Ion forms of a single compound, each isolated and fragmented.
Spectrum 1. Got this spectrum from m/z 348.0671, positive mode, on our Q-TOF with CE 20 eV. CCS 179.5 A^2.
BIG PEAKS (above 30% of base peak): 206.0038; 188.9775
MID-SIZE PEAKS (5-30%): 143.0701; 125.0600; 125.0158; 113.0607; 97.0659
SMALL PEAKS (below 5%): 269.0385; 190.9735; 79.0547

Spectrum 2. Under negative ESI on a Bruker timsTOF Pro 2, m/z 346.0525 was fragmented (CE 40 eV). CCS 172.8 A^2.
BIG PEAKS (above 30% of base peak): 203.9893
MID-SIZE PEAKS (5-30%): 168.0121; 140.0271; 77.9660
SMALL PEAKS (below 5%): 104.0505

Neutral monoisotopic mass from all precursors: 347.0598 from 348.0671 as [M+H]+, 347.0598 from 346.0525 as [M-H]-.
Formula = C14H18ClNO5S
Fragments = from the [M-H]- precursor, 203.9893 C7H7ClNO2S-, 168.0121 C7H6NO2S-, 104.0505 C7H6N-, 77.9660 NO2S-
Smiles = Cc1ccc(S(=O)(=O)NC2(CC(=O)O)CCOCC2)c(Cl)c1
